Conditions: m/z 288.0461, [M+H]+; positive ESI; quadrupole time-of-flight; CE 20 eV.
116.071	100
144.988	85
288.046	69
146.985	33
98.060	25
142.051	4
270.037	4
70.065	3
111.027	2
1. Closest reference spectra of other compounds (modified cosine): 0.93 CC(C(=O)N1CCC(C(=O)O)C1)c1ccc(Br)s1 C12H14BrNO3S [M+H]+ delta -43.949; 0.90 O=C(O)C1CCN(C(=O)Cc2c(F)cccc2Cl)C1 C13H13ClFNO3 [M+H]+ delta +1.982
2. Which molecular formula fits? C12H14ClNO3S
3. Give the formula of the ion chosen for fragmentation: C12H15ClNO3S+
4. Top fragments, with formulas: 270.037 C12H13ClNO2S+, 144.988 C6H6ClS+, 142.051 C6H8NO3+, 116.071 C5H10NO2+, 98.060 C5H8NO+
5. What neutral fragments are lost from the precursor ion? H2O (water) to 270.037
6. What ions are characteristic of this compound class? 70.065 = pyrrolinium (proline/pyrrolidine immonium)
7. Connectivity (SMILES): s1c(Cl)ccc1C(C)C(=O)N1CCC(C(=O)O)C1
8. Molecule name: 1-[2-(5-chlorothiophen-2-yl)propanoyl]pyrrolidine-3-carboxylic acid
